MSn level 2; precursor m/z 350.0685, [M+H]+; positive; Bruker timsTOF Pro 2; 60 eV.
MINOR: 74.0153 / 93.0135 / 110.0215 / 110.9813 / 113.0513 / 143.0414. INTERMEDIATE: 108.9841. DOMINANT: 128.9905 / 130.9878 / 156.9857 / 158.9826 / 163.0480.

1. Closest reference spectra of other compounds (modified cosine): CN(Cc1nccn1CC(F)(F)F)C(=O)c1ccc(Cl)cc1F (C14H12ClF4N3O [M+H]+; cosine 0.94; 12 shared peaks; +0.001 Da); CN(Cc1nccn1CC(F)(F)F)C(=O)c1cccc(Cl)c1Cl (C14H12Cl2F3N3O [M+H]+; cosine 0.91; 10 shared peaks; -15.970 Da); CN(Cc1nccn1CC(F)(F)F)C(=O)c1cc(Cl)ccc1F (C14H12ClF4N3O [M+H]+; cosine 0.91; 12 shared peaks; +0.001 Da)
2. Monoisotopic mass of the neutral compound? 349.0605
3. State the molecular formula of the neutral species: C14H12ClF4N3O
4. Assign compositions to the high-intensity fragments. 163.0480 C6H6F3N2+, 156.9857 C7H3ClFO+, 128.9905 C6H3ClF+, 108.9841 C6H2Cl+
5. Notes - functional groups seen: amide; benzene ring; imidazole; trifluoromethyl; aryl fluoride; aryl chloride
6. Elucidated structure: CN(Cc1nccn1CC(F)(F)F)C(=O)c1ccc(F)cc1Cl
